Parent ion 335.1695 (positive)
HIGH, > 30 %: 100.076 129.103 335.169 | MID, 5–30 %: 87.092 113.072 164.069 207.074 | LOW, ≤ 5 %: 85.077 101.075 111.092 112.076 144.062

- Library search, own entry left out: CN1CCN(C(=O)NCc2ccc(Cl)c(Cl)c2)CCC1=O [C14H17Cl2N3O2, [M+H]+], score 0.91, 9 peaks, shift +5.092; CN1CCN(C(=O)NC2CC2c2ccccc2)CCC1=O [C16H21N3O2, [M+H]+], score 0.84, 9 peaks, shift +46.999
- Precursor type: [M+H]+
- Elemental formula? C14H21F3N4O2
- Main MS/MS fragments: 164.069 C7H9F3N+; 129.103 C6H13N2O+; 113.072 C5H9N2O+; 100.076 C5H10NO+; 87.092 C4H11N2+
- What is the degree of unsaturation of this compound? 5
- Structure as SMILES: CN1CCN(C(=O)NCC23CNCC2(C(F)(F)F)C3)CCC1=O
- Instrument: Bruker timsTOF Pro 2
- Which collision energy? 20/40/60 eV combined
- CCS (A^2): 163.6
